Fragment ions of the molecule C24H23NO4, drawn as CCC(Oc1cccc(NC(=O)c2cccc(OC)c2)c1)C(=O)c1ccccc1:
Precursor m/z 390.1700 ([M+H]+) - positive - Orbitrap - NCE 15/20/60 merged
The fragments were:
strong (>30%): 135.0435 [C8H7O2+] 372.1591 [C24H22NO3+]
medium (5-30%): 91.0538 [C7H7+] 95.0487 [C6H7O+] 105.0331 [C7H5O+] 125.0593
weak (<5%): 77.0382 [C6H5+] 92.0253 [C6H4O+] 107.0488 [C7H7O+]
